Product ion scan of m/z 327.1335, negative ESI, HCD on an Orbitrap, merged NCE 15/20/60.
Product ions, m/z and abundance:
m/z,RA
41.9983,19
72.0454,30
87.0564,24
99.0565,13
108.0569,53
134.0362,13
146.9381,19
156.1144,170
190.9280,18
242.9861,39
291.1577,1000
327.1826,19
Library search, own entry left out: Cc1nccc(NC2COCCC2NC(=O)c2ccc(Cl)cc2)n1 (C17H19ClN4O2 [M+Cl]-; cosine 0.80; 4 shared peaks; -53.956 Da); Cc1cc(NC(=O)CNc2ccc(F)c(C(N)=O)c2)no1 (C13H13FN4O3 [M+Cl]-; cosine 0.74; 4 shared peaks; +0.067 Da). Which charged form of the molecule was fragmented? [M+Cl]-. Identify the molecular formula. C13H20N6O2. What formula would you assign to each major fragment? 291.1577 C13H19N6O2-; 156.1144 C7H14N3O-; 108.0569 C5H6N3-; 72.0454 C3H6NO-. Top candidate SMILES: CNC(=O)CN1CCN(C(=O)Nc2ccnnc2C)CC1.
